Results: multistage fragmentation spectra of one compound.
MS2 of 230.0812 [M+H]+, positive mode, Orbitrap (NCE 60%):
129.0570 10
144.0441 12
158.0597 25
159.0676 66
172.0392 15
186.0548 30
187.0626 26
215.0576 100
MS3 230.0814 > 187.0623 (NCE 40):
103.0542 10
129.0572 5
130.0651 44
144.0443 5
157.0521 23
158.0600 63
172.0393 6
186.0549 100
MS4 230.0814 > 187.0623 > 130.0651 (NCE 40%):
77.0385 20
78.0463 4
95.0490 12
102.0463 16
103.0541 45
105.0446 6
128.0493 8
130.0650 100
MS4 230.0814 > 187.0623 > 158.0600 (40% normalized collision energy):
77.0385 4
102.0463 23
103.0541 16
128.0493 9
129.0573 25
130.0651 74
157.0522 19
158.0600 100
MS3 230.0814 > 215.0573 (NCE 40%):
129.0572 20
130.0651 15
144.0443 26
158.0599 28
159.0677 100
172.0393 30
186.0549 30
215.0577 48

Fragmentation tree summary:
C13H12NO3+ -(C2H3O)-> C11H9NO2+ -(CHO)-> C10H8NO+
C13H12NO3+ -(CH3)-> C12H9NO3+
1. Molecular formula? C13H11NO3
2. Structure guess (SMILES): COc1ccc2c(OC)c3ccoc3nc2c1
3. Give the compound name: Evolitrine
4. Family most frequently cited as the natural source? Rutaceae
